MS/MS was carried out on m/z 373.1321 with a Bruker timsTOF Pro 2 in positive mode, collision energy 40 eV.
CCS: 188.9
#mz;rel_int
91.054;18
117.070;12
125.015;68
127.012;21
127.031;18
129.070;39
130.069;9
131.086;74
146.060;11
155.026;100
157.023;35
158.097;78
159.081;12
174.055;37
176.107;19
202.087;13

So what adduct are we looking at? [M+H]+
Which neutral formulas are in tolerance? C20H21ClN2O3 (+2.0 ppm), C18H17F5N2O (-3.4 ppm), C26H16N2O (-3.9 ppm); 112 CHNOPSFCl formulas within 10 ppm
Assigned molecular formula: C20H21ClN2O3
Present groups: methoxy, urea, benzene ring, pyrrolidine, aryl chloride
Best-matching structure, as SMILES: COc1cccc(Cl)c1CNC(=O)N1CCC2(C1)OCc1ccccc12
